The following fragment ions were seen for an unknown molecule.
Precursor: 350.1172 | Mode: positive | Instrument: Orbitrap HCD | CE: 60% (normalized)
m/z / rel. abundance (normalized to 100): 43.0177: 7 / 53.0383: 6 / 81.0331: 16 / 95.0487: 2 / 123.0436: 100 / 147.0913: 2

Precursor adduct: [M+H]+. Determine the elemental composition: C16H19N3O4S. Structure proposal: Cc1cc(C(=O)NCCN2c3ccccc3N(C)S2(=O)=O)c(C)o1.
